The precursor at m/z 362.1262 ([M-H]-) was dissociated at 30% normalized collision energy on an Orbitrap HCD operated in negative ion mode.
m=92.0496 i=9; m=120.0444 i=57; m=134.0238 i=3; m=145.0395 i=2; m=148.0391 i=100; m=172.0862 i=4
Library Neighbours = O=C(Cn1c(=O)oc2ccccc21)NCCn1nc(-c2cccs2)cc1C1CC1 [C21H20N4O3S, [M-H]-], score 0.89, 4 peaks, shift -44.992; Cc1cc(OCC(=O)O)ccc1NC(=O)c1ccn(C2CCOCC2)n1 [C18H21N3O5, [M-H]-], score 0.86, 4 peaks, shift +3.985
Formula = C19H17N5O3
Precursor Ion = C19H16N5O3-
Groups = amide; benzene ring; pyridine; pyrazole
Smiles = Cn1nc(-c2cccnc2)cc1CNC(=O)Cn1c(=O)oc2ccccc21
